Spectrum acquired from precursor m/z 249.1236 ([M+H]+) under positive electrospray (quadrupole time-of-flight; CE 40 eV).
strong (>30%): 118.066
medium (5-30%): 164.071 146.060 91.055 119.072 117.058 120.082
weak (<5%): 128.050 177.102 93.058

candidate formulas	C13H16N2O3 (+0.9 ppm), C11H21O4P (-5.7 ppm), C13H19ClF2 (+8.0 ppm); 10 CHNOPSFCl formulas within 10 ppm
formula	C13H16N2O3
fragments	146.060 C9H8NO+; 128.050 C9H6N+; 120.082 C8H10N+; 118.066 C8H8N+; 117.058 C8H7N+; 91.055 C7H7+
groups	carboxylic acid; amide; pyridine
smiles	OC(=O)C(C)N(C)C(=O)C1CC1c1cccnc1
name	2-{N-methyl-1-[2-(pyridin-3-yl)cyclopropyl]formamido}propanoic acid
